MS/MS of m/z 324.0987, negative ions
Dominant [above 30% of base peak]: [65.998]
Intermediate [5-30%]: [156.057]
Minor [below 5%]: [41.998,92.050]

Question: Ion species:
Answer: [M-H]-
Question: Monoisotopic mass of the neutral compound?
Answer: 325.1063
Question: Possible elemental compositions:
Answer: C17H15N3O4 (-0.9 ppm), C10H20F4NO4P (-1.9 ppm), C10H12F5N7 (-4.5 ppm); 29 CHNOPSFCl formulas within 5 ppm
Question: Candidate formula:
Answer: C17H15N3O4
Question: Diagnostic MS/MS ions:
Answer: 41.998 = cyanate
Question: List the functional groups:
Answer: ester, amide, nitrile, benzene ring, furan
Question: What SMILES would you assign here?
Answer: CCOC(=O)c1ccc(-c2ccc(C=NNC(=O)CC#N)o2)cc1
Question: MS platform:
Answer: Orbitrap ID-X
Question: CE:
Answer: 60% (normalized)
